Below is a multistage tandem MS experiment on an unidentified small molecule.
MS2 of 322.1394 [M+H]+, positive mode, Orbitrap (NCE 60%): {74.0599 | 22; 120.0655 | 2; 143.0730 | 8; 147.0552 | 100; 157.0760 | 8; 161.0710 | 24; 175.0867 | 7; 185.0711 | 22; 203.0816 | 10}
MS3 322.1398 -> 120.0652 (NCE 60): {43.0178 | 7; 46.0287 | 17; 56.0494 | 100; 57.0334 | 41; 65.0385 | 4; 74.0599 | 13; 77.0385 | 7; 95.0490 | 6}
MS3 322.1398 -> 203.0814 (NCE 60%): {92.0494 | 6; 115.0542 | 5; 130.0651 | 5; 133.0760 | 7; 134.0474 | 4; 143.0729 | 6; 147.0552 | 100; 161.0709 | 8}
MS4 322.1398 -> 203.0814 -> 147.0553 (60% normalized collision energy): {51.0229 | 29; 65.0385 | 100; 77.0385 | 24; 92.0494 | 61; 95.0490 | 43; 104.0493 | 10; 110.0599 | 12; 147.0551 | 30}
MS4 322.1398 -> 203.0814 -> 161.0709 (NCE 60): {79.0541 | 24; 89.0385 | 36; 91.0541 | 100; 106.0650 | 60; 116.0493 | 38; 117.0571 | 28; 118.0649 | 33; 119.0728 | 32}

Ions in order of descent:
C15H20N3O5+ -(C11H10N2O2)-> C4H10NO3+
C15H20N3O5+ -(C4H9NO3)-> C11H11N2O2+ -(C3H4O)-> C8H7N2O+
C15H20N3O5+ -(C4H9NO3)-> C11H11N2O2+ -(C2H2O)-> C9H9N2O+
- Formula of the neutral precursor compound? C15H19N3O5
- Structure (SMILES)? CC(O)(CNC(=O)CCCc1ccc2[nH]c(=O)[nH]c2c1)C(=O)O
